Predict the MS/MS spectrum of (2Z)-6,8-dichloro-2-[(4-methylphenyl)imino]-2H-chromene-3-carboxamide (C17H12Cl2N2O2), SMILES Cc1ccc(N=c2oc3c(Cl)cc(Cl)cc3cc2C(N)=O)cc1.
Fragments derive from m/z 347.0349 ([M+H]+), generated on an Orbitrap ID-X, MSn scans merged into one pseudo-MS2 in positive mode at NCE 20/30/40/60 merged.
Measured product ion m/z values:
65.038 195
91.054 792
109.064 37
119.060 34
267.044 99
274.018 35
302.013 31
314.984 28
330.008 999
347.034 662
